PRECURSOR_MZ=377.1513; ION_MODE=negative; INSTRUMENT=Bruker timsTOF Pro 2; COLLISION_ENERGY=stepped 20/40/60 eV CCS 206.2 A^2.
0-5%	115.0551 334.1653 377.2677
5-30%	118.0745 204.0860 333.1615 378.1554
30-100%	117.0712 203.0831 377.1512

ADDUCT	[M-H]-
CANDIDATE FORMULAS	C22H22N2O4 (+1.6 ppm), C19H26ClF3O2 (+3.3 ppm), C22H23ClN4 (-6.7 ppm), C16H27ClN2O6 (+7.4 ppm); 103 CHNOPSFCl formulas within 10 ppm
FORMULA	C22H22N2O4
PRECURSOR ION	C22H21N2O4-
SMILES	C(=O)(c1ccc(N2CCCC2=O)cc1)N1CC(C(=O)O)C(c2ccccc2)C1
NAME	(3S,4R)-1-[4-(2-oxopyrrolidin-1-yl)benzoyl]-4-phenylpyrrolidine-3-carboxylic acid
